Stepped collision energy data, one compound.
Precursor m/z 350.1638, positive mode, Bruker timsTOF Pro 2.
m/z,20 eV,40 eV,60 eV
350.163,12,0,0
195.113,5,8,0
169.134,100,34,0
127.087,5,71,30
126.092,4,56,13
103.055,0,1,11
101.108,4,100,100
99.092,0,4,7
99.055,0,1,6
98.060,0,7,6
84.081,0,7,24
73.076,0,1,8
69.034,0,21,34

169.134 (C9H17N2O+) dominates at low energy and 101.108 (C5H13N2+) at high energy.
{"adduct": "[M+H]+", "fragments": "169.134 C9H17N2O+, 127.087 C6H11N2O+, 126.092 C7H12NO+, 103.055 C8H7+, 101.108 C5H13N2+, 84.081 C5H10N+, 69.034 C4H5O+", "formula": "C18H24ClN3O2", "smiles": "O=C(NCCc1ccccc1Cl)N1CCCN(C(=O)C2CC2)CC1"}
